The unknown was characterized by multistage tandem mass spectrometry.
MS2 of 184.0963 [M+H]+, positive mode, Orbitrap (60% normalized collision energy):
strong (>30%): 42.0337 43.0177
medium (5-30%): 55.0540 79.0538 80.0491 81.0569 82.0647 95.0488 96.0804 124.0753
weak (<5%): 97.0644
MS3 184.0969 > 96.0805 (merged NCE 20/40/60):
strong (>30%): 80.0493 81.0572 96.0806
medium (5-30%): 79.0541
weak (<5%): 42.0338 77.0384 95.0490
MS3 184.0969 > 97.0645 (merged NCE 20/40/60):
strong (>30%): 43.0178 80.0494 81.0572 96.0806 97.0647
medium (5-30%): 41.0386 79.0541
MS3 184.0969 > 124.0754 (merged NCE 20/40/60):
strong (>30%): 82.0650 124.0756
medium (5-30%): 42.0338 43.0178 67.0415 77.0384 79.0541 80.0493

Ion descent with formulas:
C9H14NO3+ -(C3H4O3)-> C6H10N+
C9H14NO3+ -(C2H4O2)-> C7H10NO+
Question: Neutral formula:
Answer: C9H13NO3
Question: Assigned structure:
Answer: Cc1noc(C)c1C(C)CC(=O)O
